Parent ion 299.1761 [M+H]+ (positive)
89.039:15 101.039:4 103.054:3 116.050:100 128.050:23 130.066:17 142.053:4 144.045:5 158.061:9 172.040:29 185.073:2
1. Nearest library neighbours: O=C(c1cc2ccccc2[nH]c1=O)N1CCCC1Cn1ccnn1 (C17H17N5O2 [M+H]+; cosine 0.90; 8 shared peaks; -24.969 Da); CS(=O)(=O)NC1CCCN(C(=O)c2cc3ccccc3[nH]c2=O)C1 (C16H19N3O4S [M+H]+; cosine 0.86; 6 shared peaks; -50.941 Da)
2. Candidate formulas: C18H22N2O2 (+2.3 ppm), C8H23FN8OS (-3.8 ppm), C14H28ClFO3 (-7.6 ppm); 24 CHNOPSFCl formulas within 10 ppm
3. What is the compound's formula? C18H22N2O2
4. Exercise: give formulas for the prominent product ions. 172.040 C10H6NO2+, 144.045 C9H6NO+, 142.053 C9H6N2+, 130.066 C9H8N+, 128.050 C9H6N+, 116.050 C8H6N+
5. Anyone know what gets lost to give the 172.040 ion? C8H17N
6. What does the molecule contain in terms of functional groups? amide, benzene ring, pyridine
7. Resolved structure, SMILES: CN(C(=O)c1cc2ccccc2[nH]c1=O)C1CCCCCC1
8. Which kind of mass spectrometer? Bruker timsTOF Pro 2
9. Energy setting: 60 eV
10. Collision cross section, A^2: 171.1
